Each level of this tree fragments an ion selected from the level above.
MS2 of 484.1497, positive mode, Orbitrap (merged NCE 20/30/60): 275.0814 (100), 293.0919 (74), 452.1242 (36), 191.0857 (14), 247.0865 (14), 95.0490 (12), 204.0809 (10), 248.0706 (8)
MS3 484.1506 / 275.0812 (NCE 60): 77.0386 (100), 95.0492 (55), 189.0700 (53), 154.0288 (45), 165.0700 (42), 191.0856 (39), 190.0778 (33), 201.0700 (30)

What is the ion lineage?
C27H22N3O6+, minus C10H11NO4 gives C17H11N2O2+
1. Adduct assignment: [M+H]+
2. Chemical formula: C27H21N3O6
3. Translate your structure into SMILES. COC(=O)c1ccc(C(=O)OC)c(NC(=O)c2c(-c3ccccc3)c(-c3ccccc3)n[nH]c2=O)c1
